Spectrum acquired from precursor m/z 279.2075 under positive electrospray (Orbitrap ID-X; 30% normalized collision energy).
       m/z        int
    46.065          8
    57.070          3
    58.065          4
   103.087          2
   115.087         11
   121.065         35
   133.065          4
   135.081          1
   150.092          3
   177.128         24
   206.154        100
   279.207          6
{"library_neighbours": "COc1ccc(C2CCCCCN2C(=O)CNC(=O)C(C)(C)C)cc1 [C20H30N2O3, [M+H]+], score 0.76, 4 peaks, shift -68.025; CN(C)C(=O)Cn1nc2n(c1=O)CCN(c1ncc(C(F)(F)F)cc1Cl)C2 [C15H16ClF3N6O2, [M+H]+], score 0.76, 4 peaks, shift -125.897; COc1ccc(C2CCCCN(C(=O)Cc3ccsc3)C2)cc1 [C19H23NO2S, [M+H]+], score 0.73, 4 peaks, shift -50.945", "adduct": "[M+H]+", "formula": "C16H26N2O2", "diagnostic_ions": "57.070 = butyl cation", "smiles": "CCCCOc1cccc(CCNCC(=O)N(C)C)c1", "name": "Evenamide"}
